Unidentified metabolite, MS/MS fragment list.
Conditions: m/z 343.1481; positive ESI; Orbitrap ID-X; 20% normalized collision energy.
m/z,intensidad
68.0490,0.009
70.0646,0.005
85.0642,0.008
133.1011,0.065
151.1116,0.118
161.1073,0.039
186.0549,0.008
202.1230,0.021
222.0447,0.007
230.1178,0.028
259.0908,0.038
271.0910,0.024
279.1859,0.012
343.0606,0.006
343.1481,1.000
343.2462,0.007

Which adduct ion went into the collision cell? [M+H]+. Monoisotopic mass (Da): 342.1413. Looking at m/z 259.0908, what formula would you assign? C11H16FN2O2S+. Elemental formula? C16H23FN2O3S. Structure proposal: Cc1cc(F)ccc1S(=O)(=O)NC1CCN(C2CCOCC2)C1.
